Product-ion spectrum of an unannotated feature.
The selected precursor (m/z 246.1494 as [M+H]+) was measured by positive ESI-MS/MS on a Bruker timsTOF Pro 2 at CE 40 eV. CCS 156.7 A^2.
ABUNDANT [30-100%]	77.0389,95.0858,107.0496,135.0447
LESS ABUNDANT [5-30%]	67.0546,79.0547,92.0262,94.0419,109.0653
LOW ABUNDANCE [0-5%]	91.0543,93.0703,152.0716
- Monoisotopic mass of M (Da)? 245.1416
- PRECURSOR_FORMULA: C15H20NO2+
- Can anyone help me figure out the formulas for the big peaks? 135.0447 C8H7O2+; 109.0653 C7H9O+; 107.0496 C7H7O+; 95.0858 C7H11+; 77.0389 C6H5+
- Interpret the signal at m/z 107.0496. C7H7O+
- what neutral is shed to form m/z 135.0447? C7H13N
- What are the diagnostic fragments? 135.0447 = methylenedioxybenzyl or methoxybenzoyl, 77.0389 = phenyl
- Which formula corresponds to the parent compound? C15H19NO2
- Compute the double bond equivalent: 7
- Can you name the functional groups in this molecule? amide, methoxy, benzene ring
- Which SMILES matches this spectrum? COc1cccc(C(=O)NC2CCCC3CC32)c1
